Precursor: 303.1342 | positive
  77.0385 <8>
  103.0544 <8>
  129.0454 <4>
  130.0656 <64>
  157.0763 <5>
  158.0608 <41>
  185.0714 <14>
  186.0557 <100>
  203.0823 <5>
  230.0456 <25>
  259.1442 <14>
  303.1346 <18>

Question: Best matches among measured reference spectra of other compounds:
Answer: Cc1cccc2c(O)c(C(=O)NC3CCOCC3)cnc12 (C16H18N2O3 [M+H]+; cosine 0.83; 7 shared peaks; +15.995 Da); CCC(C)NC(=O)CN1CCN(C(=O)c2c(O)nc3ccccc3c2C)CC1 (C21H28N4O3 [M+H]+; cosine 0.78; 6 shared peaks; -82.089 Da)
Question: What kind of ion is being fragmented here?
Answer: [M+H]+
Question: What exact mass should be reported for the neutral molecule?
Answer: 302.1267
Question: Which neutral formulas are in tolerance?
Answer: C16H18N2O4 (+0.9 ppm), C9H24ClN4O3P (-1.8 ppm), C9H15F5N6 (-3.0 ppm), C11H18F4N2O3 (+5.2 ppm), C9H23FN4O2S2 (+7.5 ppm); 41 CHNOPSFCl formulas within 10 ppm
Question: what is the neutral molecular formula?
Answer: C16H18N2O4
Question: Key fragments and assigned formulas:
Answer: 259.1442 C15H19N2O2+, 230.0456 C12H8NO4+, 186.0557 C11H8NO2+, 185.0714 C11H9N2O+, 158.0608 C10H8NO+, 157.0763 C10H9N2+, 130.0656 C9H8N+, 77.0385 C6H5+
Question: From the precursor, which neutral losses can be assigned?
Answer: CO2 (carbon dioxide) to 259.1442
Question: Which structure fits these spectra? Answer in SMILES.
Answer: CC(C)CN1C(=O)c2ccccc2N2C(=O)CCC12C(=O)O
Question: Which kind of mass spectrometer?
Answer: Bruker timsTOF Pro 2
Question: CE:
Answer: 20/40/60 eV combined
Question: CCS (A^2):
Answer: 164.1
